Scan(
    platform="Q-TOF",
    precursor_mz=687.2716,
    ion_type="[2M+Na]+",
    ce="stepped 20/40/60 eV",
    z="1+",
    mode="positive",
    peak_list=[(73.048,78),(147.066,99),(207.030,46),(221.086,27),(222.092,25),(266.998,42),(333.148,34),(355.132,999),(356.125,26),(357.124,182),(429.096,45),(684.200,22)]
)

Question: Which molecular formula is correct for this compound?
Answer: C14H24N2O5S
Question: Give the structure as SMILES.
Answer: CCS(=O)(=O)N1CCC(C(=O)N2CCCC(C(=O)O)C2)CC1
Question: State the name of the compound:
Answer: 1-[1-(ethanesulfonyl)piperidine-4-carbonyl]piperidine-3-carboxylic acid
